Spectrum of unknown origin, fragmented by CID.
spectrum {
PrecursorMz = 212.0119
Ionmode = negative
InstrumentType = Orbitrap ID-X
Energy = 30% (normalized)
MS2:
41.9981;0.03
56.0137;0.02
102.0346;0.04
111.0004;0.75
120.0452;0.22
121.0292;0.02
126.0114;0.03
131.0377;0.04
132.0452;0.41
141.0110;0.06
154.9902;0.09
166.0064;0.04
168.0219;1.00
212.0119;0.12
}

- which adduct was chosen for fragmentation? [M-H]-
- Predicted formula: C9H8ClNO3
- What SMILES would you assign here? O=C(O)CNC(=O)c1cccc(Cl)c1
